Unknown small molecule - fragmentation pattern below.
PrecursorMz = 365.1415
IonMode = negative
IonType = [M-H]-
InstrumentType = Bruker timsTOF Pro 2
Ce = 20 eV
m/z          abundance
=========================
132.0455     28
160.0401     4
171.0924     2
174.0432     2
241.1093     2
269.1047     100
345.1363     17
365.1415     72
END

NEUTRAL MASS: 366.1492
PRECURSOR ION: C20H18FN4O2-
FRAGMENTS: 345.1363 C20H17N4O2-, 269.1047 C14H13N4O2-, 132.0455 C8H6NO-
NEUTRAL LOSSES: FH (hydrogen fluoride) to 345.1363
FORMULA: C20H19FN4O2
RDBE: 13
GROUPS: amide; benzene ring; imidazole; aryl fluoride
SMILES: Cc1nccn1-c1ccccc1CNC(=O)CNC(=O)c1ccccc1F
